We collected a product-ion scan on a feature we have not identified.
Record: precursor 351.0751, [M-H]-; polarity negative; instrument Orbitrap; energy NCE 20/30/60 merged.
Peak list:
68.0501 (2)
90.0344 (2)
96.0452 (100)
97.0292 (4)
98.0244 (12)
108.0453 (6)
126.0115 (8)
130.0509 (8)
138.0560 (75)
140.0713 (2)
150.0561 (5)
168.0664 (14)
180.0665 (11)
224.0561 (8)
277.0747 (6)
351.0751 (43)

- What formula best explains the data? C16H17ClN2O5
- Inferred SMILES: N1(c2ccccc2Cl)CC(C(=O)NC2(C(=O)O)CCOC2)CC1=O
